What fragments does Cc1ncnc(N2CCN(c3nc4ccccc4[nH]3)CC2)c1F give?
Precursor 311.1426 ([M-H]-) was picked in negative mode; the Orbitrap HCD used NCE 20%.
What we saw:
strong (>30%): 311.1417 [C16H16FN6-]
medium (5-30%): 184.0871 126.0466 [C5H5FN3-]
weak (<5%): 158.0716 [C9H8N3-]
